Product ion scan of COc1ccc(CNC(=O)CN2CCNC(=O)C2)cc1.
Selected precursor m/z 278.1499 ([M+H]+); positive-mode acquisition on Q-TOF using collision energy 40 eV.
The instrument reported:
strong (>30%): 121.0645
medium (5-30%): 77.0382 91.0552 140.0511 140.0555
weak (<5%): 85.0759 107.0508
